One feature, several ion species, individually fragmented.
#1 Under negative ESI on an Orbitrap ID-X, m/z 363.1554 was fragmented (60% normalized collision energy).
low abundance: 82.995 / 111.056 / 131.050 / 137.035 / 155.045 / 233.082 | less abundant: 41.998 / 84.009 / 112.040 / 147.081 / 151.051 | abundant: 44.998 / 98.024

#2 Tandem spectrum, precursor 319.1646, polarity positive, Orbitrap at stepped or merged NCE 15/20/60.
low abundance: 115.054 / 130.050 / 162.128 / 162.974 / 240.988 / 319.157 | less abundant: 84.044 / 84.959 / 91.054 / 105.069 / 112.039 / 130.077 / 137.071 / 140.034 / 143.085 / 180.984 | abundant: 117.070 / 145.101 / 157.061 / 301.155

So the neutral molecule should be 318.1572 from 363.1554 as [M+HCOO]-; 318.1573 from 319.1646 as [M+H]+.
Formula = C17H22N2O4
Fragments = from the [M+H]+ precursor, 301.155 C17H21N2O3+, 157.061 C6H9N2O3+, 145.101 C11H13+, 117.070 C9H9+, 91.054 C7H7+
Smiles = CC(O)(CCc1ccccc1)CNC(=O)CN1C(=O)CCC1=O
Name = 2-(2,5-dioxopyrrolidin-1-yl)-N-(2-hydroxy-2-methyl-4-phenylbutyl)acetamide
